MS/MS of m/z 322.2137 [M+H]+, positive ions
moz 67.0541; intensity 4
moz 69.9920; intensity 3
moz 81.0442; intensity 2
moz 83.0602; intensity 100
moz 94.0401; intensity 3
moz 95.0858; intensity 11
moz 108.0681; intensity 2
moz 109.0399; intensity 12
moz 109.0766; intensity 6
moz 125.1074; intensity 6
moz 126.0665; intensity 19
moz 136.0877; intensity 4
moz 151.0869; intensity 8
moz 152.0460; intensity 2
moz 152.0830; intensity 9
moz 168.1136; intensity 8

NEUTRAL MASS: 321.2052
CANDIDATE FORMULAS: C17H27N3O3 (+3.7 ppm), C15H29F2N3S (+4.4 ppm), C11H28N7O2P (+6.9 ppm); 16 CHNOPSFCl formulas within 10 ppm
FORMULA: C17H27N3O3
FRAGMENTS: 152.0830 C7H10N3O+, 126.0665 C5H8N3O+, 109.0399 C5H5N2O+, 95.0858 C7H11+, 83.0602 C4H7N2+
RDBE: 6
NAME: methyl 2-methyl-2-[1-methyl-3-(propan-2-yl)-1H-pyrazole-5-amido]cyclohexane-1-carboxylate
SMILES: COC(=O)C1CCCCC1(C)NC(=O)c1cc(C(C)C)nn1C
INSTRUMENT: Bruker timsTOF Pro 2
COLLISION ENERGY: 60 eV
CCS: 183.2
